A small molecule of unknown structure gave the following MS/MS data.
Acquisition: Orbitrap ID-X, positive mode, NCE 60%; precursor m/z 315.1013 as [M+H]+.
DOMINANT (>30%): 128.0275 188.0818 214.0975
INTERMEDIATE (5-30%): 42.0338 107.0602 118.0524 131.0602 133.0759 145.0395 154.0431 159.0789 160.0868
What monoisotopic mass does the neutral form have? 314.0950. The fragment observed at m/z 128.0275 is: C4H6N3S+. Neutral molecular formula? C14H14N6OS. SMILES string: c1coc(-c2ccc(N3CCN(c4nncs4)CC3)nn2)c1.
